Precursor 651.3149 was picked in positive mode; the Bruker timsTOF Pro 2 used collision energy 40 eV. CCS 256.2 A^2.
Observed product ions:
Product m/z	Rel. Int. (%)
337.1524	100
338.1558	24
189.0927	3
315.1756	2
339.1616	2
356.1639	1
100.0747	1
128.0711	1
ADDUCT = [2M+Na]+
NEUTRAL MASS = 314.1630
FORMULA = C18H22N2O3
FRAGMENTS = 337.1524 C18H22N2NaO3+
SMILES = COc1ccccc1CC(C)(C)NC(=O)c1ccc(=O)n(C)c1
NAME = N-[1-(2-methoxyphenyl)-2-methylpropan-2-yl]-1-methyl-6-oxo-1,6-dihydropyridine-3-carboxamide
